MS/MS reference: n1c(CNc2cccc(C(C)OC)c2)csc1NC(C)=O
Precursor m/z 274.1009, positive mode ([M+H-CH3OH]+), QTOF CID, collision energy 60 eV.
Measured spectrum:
69.0450/17%  70.9952/71%  86.0063/29%[C3H4NS+]  113.0172/100%[C4H5N2S+]  115.0546/14%[C9H7+]  117.0579/11%[C8H7N+]  127.0552/12%  128.0619/20%  129.0697/12%  130.0660/30%[C9H8N+]  132.0799/9%[C9H10N+]  143.0737/9%  154.0650/18%  156.0815/56%  157.0870/31%  158.0853/20%
CCS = 161.6
